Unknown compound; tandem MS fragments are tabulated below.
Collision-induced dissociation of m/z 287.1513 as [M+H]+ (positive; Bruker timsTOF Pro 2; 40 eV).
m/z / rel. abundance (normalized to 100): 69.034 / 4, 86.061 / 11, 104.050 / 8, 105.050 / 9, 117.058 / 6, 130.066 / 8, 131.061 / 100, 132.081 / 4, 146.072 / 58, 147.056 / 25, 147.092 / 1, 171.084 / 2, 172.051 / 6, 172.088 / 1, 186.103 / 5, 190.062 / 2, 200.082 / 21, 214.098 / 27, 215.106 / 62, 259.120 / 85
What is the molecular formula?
C15H18N4O2
Notes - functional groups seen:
amide, pyridine
Any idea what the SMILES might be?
CC(C)(C(N)=O)c1nc(C2(c3ccncc3)CCC2)no1
